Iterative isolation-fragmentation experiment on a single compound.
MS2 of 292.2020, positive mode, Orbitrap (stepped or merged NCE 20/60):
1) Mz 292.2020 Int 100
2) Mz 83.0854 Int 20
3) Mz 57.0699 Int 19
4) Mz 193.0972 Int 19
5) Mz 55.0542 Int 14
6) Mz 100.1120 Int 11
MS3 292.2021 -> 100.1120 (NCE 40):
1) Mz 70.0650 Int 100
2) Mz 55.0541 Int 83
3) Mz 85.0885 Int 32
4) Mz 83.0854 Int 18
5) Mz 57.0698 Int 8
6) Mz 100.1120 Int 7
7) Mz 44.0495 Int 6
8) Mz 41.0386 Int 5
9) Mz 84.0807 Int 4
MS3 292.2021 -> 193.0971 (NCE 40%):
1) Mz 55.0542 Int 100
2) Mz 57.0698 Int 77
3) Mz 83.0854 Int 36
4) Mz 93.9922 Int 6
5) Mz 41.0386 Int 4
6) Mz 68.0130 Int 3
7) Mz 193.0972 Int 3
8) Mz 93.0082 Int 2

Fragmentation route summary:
C16H26N3O2+ -(C10H12N2O2)-> C6H14N+
C16H26N3O2+ -(C6H13N)-> C10H13N2O2+
{"adduct": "[M+H]+", "formula": "C16H25N3O2", "smiles": "C1OC(C(C#N)C2=NC(C(C)(C)C)CO2)=NC1C(C)(C)C"}
